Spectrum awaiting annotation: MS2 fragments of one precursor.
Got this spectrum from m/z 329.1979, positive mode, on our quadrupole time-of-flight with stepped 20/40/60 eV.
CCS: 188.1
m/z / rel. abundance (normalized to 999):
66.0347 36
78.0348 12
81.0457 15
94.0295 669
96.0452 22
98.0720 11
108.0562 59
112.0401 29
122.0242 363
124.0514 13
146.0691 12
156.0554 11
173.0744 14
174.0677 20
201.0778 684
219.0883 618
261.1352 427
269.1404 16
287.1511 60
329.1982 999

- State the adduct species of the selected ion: [M+H]+
- Which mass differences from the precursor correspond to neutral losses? C3H6 (propene) to 287.1511
- What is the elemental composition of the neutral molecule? C18H24N4O2
- Assigned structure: Cc1c(NC(=O)c2cccc(OC(C)C)n2)cnn1C1CCCC1
